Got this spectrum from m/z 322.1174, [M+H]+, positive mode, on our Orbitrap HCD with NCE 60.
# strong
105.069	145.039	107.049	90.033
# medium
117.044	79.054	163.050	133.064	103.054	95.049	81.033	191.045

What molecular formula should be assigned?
C18H15N3O3
In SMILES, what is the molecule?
O=C(NC1COc2ccccc2C1)c1n[nH]c(=O)c2ccccc12
